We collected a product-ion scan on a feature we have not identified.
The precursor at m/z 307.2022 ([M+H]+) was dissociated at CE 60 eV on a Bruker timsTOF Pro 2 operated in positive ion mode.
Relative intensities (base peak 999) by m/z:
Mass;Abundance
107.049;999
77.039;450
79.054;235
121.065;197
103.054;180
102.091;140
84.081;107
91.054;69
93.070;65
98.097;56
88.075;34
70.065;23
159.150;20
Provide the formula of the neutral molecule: C17H26N2O3. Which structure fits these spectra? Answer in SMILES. CC1CN(C(=O)CCc2ccccc2O)CC(C)N1CCO.
